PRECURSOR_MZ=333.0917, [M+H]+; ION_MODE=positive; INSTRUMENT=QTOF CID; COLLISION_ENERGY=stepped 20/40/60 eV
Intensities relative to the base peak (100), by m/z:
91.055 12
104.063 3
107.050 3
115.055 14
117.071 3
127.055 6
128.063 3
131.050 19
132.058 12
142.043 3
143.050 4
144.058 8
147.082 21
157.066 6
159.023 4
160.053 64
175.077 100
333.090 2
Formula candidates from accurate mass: C14H13FN6OS (-3.4 ppm), C16H16N2O4S (+4.1 ppm), C12H22ClFO5S (-4.9 ppm), C10H21O10P (-8.5 ppm), C18H17ClO4 (+8.7 ppm); 88 CHNOPSFCl formulas within 10 ppm. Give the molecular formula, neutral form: C16H16N2O4S. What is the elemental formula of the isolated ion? C16H17N2O4S+. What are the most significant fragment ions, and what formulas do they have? 175.077 C11H11O2+, 160.053 C10H8O2+, 147.082 C10H11O+, 144.058 C10H8O+, 132.058 C9H8O+, 131.050 C9H7O+, 115.055 C9H7+, 91.055 C7H7+. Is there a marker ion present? 91.055 = benzyl/tropylium. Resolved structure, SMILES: COc1ccccc1C1CC1C(=O)NCc1nc(C(=O)O)cs1.
